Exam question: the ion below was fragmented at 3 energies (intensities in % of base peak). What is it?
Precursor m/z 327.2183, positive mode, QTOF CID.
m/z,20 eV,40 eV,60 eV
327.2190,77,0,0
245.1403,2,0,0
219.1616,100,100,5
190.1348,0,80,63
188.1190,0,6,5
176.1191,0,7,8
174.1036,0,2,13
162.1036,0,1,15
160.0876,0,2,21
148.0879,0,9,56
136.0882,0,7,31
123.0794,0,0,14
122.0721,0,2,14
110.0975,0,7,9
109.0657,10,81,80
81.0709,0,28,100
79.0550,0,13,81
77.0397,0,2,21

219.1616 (C12H19N4+) is most intense at low collision energy but is overtaken by 81.0709 (C6H9+) at high collision energy.
1. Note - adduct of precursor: [M+H]+
2. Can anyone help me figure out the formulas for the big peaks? 219.1616 C12H19N4+; 190.1348 C11H16N3+; 174.1036 C10H12N3+; 162.1036 C9H12N3+; 160.0876 C9H10N3+; 148.0879 C8H10N3+; 136.0882 C7H10N3+; 122.0721 C6H8N3+
3. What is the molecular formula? C19H26N4O
4. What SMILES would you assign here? [nH]1nc(C2CC2)nc1C1CN(C(=O)C=C2CCCC2)CC1C1CC1
